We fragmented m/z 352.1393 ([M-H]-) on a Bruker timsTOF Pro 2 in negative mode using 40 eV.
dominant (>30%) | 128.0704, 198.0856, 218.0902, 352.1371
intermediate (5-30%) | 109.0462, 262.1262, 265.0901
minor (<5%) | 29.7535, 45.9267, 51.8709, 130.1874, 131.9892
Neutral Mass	353.1463
Formula	C16H18F3N5O
Rdbe	9
Groups	amide; piperidine; imidazole; pyrazole; trifluoromethyl
Smiles	O=C(c1cc2n(n1)CCC2)N1CCCC(c2ncc(C(F)(F)F)[nH]2)C1
Name	1-{4H,5H,6H-pyrrolo[1,2-b]pyrazole-2-carbonyl}-3-[5-(trifluoromethyl)-1H-imidazol-2-yl]piperidine
